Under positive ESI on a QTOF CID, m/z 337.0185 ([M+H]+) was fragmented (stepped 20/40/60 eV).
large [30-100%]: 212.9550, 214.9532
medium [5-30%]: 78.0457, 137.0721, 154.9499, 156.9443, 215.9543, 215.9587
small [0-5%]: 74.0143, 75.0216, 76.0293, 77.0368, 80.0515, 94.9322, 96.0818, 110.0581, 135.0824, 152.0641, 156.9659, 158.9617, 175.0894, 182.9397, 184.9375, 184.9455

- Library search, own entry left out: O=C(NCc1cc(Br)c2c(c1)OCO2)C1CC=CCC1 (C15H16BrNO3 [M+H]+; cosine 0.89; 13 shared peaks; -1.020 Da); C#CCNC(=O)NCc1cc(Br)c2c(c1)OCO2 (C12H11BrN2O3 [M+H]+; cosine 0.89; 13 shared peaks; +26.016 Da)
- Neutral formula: C14H13BrN2O3
- Structure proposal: N#CC1(C(=O)NCc2cc(Br)c3c(c2)OCO3)CCC1
- Putative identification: N-[(7-bromo-1,3-dioxaindan-5-yl)methyl]-1-cyanocyclobutane-1-carboxamide
